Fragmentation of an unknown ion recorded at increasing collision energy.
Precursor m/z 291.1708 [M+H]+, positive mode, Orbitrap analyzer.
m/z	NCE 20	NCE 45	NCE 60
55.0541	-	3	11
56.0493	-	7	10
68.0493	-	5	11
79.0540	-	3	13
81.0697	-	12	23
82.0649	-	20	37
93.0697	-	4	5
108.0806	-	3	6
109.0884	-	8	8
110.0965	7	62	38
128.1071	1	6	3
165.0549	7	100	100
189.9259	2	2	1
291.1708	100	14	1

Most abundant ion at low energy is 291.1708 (C16H23N2O3+); at high energy it is 165.0549 (C9H9O3+).
{"fragments": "165.0549 C9H9O3+, 110.0965 C7H12N+, 82.0649 C5H8N+, 81.0697 C6H9+, 79.0540 C6H7+, 68.0493 C4H6N+, 56.0493 C3H6N+, 55.0541 C4H7+", "formula": "C16H22N2O3", "smiles": "COc1ccc(OC)c(C(=O)NC2CN3CCC2CC3)c1"}
